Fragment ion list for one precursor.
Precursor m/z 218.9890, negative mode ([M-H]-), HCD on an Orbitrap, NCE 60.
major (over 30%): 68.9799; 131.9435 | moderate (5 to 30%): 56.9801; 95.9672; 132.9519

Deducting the [M-H]- adduct from the precursor gives 218.9890 + 1.0073 = 219.9963 Da.
Mass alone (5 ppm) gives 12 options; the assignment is C8H9ClO3S, error +0.8 ppm, RDBE 4.
Peak-by-peak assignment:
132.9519 C4H2ClOS-, loss of C4H6O2
131.9435 C4HClOS-, loss of C4H7O2
95.9672 C4OS-, loss of C4H8ClO2
Formula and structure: C8H9ClO3S; CC(C)Oc1cc(C(=O)O)sc1Cl
